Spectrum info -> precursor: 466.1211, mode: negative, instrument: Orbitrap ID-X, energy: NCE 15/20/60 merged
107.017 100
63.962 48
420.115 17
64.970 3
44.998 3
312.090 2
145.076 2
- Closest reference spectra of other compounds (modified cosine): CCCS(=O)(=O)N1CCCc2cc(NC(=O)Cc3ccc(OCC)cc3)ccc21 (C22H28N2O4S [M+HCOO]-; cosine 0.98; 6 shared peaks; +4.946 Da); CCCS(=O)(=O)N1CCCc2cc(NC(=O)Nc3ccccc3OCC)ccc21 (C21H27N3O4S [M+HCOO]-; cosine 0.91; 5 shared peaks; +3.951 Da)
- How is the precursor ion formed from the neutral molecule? [M+HCOO]-
- Neutral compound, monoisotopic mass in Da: 421.1227
- Formula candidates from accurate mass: C20H24ClN3O3S (+0.5 ppm), C15H27ClF2NO6P (-0.9 ppm), C17H28Cl2F3NOS (+2.0 ppm), C18H29ClNO4PS (-3.4 ppm); 97 CHNOPSFCl formulas within 5 ppm
- Molecular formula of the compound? C20H24ClN3O3S
- Canonical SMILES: CCCS(=O)(=O)N1CCCc2cc(NC(=O)NCc3ccc(Cl)cc3)ccc21
